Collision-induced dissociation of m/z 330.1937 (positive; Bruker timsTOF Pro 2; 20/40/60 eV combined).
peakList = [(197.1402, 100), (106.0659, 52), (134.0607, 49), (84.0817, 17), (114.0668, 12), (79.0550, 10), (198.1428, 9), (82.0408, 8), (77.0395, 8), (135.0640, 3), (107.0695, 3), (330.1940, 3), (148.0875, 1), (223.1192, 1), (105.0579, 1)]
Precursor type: [M+H]+. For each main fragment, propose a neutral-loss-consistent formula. 197.1402 C9H17N4O+; 134.0607 C8H8NO+; 114.0668 C4H8N3O+; 106.0659 C7H8N+; 84.0817 C5H10N+. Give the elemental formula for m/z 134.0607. C8H8NO+. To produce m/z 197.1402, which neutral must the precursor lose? C8H7NO. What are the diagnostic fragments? 84.0817 = tetrahydropyridinium (piperidine type). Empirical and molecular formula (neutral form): C17H23N5O2. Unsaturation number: 9. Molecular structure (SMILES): COCc1n[nH]c(C2CCCCN2C(=O)c2cc[nH]c2C2CC2)n1.
